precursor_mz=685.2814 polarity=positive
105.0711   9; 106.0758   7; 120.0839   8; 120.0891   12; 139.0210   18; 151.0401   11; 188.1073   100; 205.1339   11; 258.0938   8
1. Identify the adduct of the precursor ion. [2M+H]+
2. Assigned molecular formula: C19H19FN2O3
3. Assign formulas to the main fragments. 205.1339 C12H17N2O+; 188.1073 C12H14NO+
4. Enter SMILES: O=C(NCc1ccccc1CN1CCCC1=O)c1c(O)cccc1F
5. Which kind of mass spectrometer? Bruker timsTOF Pro 2
6. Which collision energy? 60 eV
7. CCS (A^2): 242.5
